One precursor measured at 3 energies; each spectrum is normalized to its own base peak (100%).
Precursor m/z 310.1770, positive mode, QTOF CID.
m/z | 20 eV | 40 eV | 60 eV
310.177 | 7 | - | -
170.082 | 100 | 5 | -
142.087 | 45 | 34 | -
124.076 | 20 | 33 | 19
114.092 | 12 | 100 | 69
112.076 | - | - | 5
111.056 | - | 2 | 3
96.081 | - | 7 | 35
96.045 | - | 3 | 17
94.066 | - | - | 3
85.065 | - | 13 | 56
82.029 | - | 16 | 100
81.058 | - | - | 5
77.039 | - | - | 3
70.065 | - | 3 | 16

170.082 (C8H12NO3+) rules the low-energy spectrum, and 82.029 (C4H4NO+) rules the high-energy one.
1. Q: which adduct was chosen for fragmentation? [M+H]+
2. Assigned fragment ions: 170.082 C8H12NO3+; 142.087 C7H12NO2+; 124.076 C7H10NO+; 114.092 C6H12NO+; 96.081 C6H10N+; 96.045 C5H6NO+; 85.065 C5H9O+; 82.029 C4H4NO+
3. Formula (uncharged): C15H23N3O4
4. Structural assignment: CCCc1ncc(CNC(=O)CN2CCCCC(O)C2=O)o1
5. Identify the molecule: 2-(3-hydroxy-2-oxoazepan-1-yl)-N-[(2-propyl-1,3-oxazol-5-yl)methyl]acetamide
